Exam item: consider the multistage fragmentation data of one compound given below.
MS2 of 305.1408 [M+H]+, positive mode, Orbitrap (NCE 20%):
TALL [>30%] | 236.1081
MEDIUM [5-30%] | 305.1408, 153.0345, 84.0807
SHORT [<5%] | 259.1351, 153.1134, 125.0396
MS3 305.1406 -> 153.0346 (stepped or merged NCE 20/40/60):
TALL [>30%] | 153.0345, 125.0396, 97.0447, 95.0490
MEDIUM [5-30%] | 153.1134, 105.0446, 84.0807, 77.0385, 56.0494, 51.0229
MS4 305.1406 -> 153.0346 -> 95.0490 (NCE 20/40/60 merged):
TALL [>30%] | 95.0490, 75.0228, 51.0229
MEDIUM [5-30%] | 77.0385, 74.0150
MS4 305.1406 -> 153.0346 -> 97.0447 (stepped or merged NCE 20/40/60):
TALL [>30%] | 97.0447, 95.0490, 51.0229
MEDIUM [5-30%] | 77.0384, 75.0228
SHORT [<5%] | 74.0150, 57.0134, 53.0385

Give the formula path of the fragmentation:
C15H18FN4O2+ -(C7H12N4)-> C8H6FO2+ -(C2O2)-> C6H6F+
Q: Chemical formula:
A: C15H17FN4O2
Q: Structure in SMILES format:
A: c1ncnn1C1CCCN(C(C(=O)O)c2ccccc2F)C1
